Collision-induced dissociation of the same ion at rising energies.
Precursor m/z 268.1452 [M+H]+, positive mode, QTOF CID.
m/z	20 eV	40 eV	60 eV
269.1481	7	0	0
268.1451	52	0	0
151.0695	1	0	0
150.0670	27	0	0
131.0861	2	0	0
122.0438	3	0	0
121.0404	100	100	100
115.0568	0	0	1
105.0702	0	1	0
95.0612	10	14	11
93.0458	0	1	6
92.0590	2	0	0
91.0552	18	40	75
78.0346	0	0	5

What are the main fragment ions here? 150.0670 C7H8N3O+, 121.0404 C6H5N2O+, 95.0612 C5H7N2+, 91.0552 C7H7+. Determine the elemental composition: C16H17N3O. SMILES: CC1CN(C(=O)Nc2ccncc2)C1c1ccccc1.
